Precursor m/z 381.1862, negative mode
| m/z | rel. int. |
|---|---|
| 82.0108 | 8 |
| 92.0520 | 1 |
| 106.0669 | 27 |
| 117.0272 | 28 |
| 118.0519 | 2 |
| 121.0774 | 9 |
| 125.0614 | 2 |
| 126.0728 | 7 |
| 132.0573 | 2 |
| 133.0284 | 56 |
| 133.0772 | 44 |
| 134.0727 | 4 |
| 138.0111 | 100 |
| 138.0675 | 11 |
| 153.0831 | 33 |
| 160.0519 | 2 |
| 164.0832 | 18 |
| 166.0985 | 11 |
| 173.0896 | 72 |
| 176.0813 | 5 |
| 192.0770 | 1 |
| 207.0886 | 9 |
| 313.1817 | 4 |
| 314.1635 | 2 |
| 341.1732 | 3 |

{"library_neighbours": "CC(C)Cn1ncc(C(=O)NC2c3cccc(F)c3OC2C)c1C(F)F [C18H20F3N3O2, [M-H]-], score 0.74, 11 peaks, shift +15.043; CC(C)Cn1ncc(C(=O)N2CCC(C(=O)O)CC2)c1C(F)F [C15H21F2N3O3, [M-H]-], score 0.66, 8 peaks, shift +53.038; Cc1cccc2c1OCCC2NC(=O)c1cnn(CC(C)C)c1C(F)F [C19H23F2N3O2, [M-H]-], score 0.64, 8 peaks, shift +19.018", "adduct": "[M-H]-", "neutral_mass": "382.1929", "candidate_formulas": "C18H28FN4O2P (+0.2 ppm), C17H24F2N6O2 (+1.6 ppm), C17H33ClFN2O2P (-4.6 ppm), C11H27ClN10O3 (-5.6 ppm); 67 CHNOPSFCl formulas within 10 ppm", "formula": "C17H24F2N6O2", "precursor_ion": "C17H23F2N6O2-", "smiles": "COCc1nc2n(n1)CC(NC(=O)c1cnn(CC(C)C)c1C(F)F)CC2", "instrument": "Bruker timsTOF Pro 2", "collision_energy": "40 eV", "ccs": "198.6"}
